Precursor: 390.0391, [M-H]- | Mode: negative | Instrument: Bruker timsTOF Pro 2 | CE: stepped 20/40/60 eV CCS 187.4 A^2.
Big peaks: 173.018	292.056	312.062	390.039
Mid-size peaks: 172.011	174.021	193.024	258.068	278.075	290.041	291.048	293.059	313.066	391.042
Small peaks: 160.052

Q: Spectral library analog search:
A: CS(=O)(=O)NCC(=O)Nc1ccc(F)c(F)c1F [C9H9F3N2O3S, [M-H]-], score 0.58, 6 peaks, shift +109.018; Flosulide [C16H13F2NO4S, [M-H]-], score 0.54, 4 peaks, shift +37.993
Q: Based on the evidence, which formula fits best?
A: C17H14FN3O3S2
Q: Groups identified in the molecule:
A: amide; aniline nitrogen; sulfonamide; benzene ring; thiazole; aryl fluoride
Q: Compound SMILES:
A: CS(=O)(=O)Nc1ccccc1C(=O)Nc1nc(-c2ccccc2F)cs1
